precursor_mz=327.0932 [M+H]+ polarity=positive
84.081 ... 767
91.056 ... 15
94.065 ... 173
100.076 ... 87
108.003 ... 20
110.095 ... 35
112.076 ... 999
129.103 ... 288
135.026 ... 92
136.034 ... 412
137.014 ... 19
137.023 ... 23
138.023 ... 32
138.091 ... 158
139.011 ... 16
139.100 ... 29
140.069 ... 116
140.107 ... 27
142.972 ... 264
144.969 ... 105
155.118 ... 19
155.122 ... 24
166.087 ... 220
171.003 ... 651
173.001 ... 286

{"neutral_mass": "326.0856", "formula": "C15H19ClN2O2S", "fragments": "171.003 C8H8ClS+; 166.087 C9H12NO2+; 142.972 C6H4ClS+; 136.034 C8H8S+; 129.103 C6H13N2O+; 112.076 C6H10NO+; 94.065 C6H8N+; 84.081 C5H10N+", "diagnostic_ions": "84.081 = tetrahydropyridinium (piperidine type)", "rdbe": "7", "name": "1-{2-[(3-chlorophenyl)sulfanyl]propanoyl}piperidine-3-carboxamide", "smiles": "CC(Sc1cccc(Cl)c1)C(=O)N1CCCC(C(N)=O)C1", "instrument": "Bruker timsTOF Pro 2", "collision_energy": "40 eV", "ccs": "167.8"}
